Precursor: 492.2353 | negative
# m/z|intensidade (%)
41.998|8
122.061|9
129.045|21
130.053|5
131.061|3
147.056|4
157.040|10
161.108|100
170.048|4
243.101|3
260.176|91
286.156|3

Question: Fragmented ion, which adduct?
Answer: [M+HCOO]-
Question: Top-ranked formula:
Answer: C24H29N7O2
Question: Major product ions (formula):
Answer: 260.176 C15H22N3O-, 161.108 C10H13N2-, 147.056 C8H7N2O-, 130.053 C8H6N2-, 129.045 C8H5N2-, 122.061 C7H8NO-, 41.998 CNO-
Question: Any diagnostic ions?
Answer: 41.998 = cyanate
Question: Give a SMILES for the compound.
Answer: CCCC(NC(=O)Cc1ccc(-n2cnnn2)cc1)C(=O)Nc1cccc(N2CCCC2)c1
Question: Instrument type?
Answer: Orbitrap ID-X
Question: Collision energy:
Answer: 60% (normalized)
